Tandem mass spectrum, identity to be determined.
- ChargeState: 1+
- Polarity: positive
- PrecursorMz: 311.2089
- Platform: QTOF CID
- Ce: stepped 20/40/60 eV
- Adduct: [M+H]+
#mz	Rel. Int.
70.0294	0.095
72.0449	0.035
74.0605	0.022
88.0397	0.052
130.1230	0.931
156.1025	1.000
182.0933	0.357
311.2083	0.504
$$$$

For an [M+H]+ ion, the uncharged species has mass 311.2089 - 1.0073 = 310.2016 Da.
Candidate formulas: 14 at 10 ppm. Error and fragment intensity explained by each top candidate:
C15H26N4O3 +3.7 ppm, 100%
C9H27N8O2P +7.0 ppm, 86%
C10H24F2N8O -8.0 ppm, 86%
Fragment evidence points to C15H26N4O3; deviation +3.7 ppm, 5 rings plus double bonds.
Main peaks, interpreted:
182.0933 C8H12N3O2+, loss of C7H15NO
156.1025 C8H14NO2+, loss of C7H13N3O
130.1230 C7H16NO+, loss of C8H11N3O2
88.0397 C3H6NO2+, loss of C12H21N3O
72.0449 C3H6NO+, loss of C12H21N3O2
70.0294 C3H4NO+, loss of C12H23N3O2
Substructure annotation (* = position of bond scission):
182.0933 *C(=O)NCc1noc(C(C)(C)C)n1
156.1025 *C(=O)N1CCOC(CCC)C1
130.1230 *N1CCOC(CCC)C1
Annotation: O=C(NCc1noc(C(C)(C)C)n1)N1CCOC(CCC)C1, C15H26N4O3
